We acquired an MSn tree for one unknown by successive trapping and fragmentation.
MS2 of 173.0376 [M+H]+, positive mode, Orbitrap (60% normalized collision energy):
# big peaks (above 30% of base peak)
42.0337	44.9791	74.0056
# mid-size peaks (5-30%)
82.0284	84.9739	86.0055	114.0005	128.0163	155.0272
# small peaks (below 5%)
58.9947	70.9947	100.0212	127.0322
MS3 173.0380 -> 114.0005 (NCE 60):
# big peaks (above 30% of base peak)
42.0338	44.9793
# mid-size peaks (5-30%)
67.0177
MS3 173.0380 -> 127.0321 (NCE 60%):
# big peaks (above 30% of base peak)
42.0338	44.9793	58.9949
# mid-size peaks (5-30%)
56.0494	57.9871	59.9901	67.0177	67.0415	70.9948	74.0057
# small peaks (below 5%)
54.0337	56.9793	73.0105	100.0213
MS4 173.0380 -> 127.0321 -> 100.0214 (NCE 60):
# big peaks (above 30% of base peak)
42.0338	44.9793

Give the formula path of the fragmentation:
C6H9N2O2S+ -(C2H5NO)-> C4H4NOS+
C6H9N2O2S+ -(CH2O2)-> C5H7N2S+ -(CHN)-> C4H6NS+
formula	C6H8N2O2S
name	3-methyl-5-(methylamino)-1,2-thiazole-4-carboxylic acid
smiles	CNc1snc(C)c1C(=O)O
